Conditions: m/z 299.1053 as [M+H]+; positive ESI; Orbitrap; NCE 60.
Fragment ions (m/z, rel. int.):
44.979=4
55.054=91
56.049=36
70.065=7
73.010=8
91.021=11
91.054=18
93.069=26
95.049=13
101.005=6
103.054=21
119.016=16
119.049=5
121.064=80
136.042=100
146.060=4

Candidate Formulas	C16H15ClN4 (-1.7 ppm), C13H18N2O4S (-2.4 ppm), C13H21ClF2OS (+3.5 ppm), C13H15F5O2 (-4.0 ppm); 22 CHNOPSFCl formulas within 5 ppm
Formula	C13H18N2O4S
Fragments	136.042 C4H10NO2S+, 121.064 C8H9O+, 93.069 C7H9+, 56.049 C3H6N+, 55.054 C4H7+
Smiles	O=C(NCCc1ccc(O)cc1)NC1CCS(=O)(=O)C1
